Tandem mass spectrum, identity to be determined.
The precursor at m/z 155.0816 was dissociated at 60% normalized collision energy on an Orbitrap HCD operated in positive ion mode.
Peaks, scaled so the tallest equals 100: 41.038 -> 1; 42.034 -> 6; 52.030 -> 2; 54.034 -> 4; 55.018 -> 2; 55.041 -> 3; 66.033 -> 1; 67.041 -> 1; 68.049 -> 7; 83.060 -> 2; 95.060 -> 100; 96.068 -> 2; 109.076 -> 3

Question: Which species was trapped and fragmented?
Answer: [M+H]+
Question: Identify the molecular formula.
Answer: C7H10N2O2
Question: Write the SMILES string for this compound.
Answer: Cn1nccc1CCC(=O)O
